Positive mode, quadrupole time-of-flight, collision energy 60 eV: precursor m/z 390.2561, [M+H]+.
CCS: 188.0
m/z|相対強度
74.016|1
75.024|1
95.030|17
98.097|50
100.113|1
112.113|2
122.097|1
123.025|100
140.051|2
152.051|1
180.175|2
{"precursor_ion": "C22H33FN3O2+", "formula": "C22H32FN3O2", "rdbe": "8", "smiles": "c1(C(=O)NCCC(=O)N2CCC(CN3CCCCCC3)CC2)ccc(F)cc1"}
